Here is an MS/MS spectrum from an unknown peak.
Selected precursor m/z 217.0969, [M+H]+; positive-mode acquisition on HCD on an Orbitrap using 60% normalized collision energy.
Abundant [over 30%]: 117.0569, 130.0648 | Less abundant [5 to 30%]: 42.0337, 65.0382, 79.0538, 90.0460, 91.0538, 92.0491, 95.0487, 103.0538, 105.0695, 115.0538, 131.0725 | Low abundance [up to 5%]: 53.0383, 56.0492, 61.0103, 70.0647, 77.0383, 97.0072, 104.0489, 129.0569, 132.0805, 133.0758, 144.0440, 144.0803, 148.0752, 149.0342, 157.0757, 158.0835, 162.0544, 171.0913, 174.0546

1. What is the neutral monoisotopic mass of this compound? 216.0899
2. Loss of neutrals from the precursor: CH2O2 (formic acid (or H2O + CO)) to 171.0913
3. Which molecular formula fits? C12H12N2O2
4. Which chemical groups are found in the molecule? carboxylic acid, benzene ring, pyrazole
5. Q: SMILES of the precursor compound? Cc1cc(C)n(-c2ccc(C(=O)O)cc2)n1
